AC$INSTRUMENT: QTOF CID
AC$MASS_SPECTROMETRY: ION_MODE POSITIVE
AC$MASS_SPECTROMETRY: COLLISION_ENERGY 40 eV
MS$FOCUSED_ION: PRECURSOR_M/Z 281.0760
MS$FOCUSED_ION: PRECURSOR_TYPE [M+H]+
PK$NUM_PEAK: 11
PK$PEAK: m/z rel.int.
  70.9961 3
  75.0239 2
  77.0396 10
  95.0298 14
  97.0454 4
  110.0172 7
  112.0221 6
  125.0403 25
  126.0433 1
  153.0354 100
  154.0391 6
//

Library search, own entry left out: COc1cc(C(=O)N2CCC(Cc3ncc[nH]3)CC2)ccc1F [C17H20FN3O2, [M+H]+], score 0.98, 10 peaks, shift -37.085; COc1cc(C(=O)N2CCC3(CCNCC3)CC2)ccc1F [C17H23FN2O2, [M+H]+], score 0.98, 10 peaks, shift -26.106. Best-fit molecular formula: C13H13FN2O2S. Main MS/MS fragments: 153.0354 C8H6FO2+, 125.0403 C7H6FO+, 95.0298 C6H4F+. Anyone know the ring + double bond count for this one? 8. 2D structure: COc1ccc(C(=O)NCc2csc(C)n2)cc1F.
